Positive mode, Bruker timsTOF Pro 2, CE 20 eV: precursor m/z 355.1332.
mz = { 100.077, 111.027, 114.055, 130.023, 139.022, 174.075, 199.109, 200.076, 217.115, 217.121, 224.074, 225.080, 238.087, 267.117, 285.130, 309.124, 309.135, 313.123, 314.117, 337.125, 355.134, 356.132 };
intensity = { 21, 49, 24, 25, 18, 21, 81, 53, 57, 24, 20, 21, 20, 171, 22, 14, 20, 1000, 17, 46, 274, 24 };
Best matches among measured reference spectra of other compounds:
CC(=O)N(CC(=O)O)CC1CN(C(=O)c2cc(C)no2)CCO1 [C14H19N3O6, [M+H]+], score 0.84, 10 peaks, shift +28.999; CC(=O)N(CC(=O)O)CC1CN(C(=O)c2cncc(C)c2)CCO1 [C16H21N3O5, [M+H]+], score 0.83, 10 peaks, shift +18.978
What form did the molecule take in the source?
[M+H]+
Candidate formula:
C16H22N2O5S
Fragment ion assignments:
313.123 C14H21N2O4S+, 267.117 C13H19N2O2S+, 199.109 C9H15N2O3+
Propose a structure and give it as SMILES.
CC(=O)N(CC(=O)O)CC1CN(C(=O)Cc2ccc(C)s2)CCO1
